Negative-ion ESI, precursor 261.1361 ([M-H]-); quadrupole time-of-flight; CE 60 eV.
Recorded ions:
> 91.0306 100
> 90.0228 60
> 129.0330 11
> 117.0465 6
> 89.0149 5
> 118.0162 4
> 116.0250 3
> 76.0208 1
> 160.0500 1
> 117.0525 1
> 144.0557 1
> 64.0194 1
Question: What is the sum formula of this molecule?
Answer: C13H18N4O2
Question: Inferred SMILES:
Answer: CCN(CC)C(=O)C(C)NC(=O)c1cc(C#N)c[nH]1
